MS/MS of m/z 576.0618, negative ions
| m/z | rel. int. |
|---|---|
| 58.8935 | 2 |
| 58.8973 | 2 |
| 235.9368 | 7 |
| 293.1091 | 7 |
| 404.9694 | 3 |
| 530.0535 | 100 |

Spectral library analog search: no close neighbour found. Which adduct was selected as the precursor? [M+HCOO]-. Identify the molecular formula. C21H21F3IN3O2. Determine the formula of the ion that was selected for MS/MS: C22H22F3IN3O4-. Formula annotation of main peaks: 530.0535 C21H20F3IN3O2-; 235.9368 C6H4FIN-. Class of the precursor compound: Benzene and substituted derivatives / Benzoic acids and derivatives. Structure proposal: O=C(c1ccc(F)c(F)c1Nc1ccc(I)cc1F)N1CC(O)(C2CCCCN2)C1. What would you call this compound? Cobimetinib. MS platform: Orbitrap ID-X. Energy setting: NCE 15%.
